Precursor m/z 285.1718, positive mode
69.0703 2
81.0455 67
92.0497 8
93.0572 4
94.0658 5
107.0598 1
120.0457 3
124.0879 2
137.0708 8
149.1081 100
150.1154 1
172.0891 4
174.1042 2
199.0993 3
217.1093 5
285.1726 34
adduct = [M+H]+
candidate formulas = C16H20N4O (+2.9 ppm), C10H22F2N4O3 (-5.2 ppm), C9H17FN10 (+8.3 ppm); 16 CHNOPSFCl formulas within 10 ppm
formula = C16H20N4O
fragments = 149.1081 C9H13N2+; 137.0708 C7H9N2O+; 81.0455 C4H5N2+
groups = amide; pyridine; pyrazole
smiles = N(Cc1ccn(C2CCCC2)n1)C(=O)c1ccnc(C)c1
instrument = Bruker timsTOF Pro 2
collision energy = 20/40/60 eV combined
ccs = 172.1
